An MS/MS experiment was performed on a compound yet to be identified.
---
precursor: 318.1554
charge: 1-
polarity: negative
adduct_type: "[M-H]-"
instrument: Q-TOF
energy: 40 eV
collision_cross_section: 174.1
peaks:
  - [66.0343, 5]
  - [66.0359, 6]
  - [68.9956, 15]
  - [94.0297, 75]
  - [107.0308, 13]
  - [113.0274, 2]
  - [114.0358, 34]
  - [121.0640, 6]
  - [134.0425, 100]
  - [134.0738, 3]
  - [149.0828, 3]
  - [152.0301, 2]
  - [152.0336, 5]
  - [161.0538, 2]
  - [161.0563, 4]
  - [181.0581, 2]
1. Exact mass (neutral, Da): 319.1620
2. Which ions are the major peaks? 152.0336 C5H5F3NO-, 134.0425 C5H6F2NO-, 114.0358 C5H5FNO-, 94.0297 C5H4NO-, 68.9956 CF3-
3. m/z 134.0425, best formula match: C5H6F2NO-
4. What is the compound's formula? C13H20F3N5O
5. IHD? 5
6. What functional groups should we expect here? amide; tertiary amine; trifluoromethyl
7. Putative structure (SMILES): CC(C(=O)NCC(F)(F)F)N(C)Cc1nnc(C2CC2)n1C
